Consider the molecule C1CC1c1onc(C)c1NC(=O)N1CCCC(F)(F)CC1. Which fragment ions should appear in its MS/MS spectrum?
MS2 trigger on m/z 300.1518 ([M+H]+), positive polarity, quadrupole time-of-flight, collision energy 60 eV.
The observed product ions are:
76.0201	7
77.0391	95
79.0548	100
80.0498	7
85.0451	7
94.0652	6
97.0455	8
99.0607	31
100.0198	5
100.0561	9
114.0723	5
142.0668	5
Ion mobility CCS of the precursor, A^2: 168.7
